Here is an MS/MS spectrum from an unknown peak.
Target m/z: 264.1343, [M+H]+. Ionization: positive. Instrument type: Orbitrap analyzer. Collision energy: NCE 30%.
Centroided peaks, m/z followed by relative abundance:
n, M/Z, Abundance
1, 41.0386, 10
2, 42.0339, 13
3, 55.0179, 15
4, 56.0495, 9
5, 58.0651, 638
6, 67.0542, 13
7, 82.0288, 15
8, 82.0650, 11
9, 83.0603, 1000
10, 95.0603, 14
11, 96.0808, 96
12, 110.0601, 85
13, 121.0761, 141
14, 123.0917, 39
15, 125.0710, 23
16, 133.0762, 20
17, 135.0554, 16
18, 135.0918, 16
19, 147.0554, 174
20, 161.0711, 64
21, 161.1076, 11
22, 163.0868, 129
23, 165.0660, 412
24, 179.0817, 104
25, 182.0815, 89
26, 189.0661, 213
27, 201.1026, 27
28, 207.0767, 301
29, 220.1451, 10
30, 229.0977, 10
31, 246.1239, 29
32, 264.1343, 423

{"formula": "C13H17N3O3", "groups": "carboxylic acid, lactam, pyrazole", "smiles": "Cn1nccc1C1C(C(=O)O)CCC(=O)N1C1CC1"}
